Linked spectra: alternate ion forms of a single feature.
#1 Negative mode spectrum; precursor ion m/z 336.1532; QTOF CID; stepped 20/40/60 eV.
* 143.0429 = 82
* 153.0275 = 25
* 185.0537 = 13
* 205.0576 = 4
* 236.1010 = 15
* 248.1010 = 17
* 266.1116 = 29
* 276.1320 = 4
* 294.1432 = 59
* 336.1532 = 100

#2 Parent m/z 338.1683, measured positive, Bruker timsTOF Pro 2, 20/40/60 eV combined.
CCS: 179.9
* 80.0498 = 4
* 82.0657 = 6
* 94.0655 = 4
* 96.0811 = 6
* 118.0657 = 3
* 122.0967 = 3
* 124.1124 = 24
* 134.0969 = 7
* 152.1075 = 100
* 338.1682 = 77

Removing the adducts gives 337.1605 from 336.1532 as [M-H]-, 337.1610 from 338.1683 as [M+H]+.
What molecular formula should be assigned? C17H21F2N3O2
Assign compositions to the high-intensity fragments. from the [M+H]+ precursor, 152.1075 C9H14NO+; 134.0969 C9H12N+; 124.1124 C8H14N+; 96.0811 C6H10N+; 82.0657 C5H8N+
In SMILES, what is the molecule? CC(=O)Nc1cc(F)c(F)cc1NC(=O)C1CCN(C2CC2)CC1
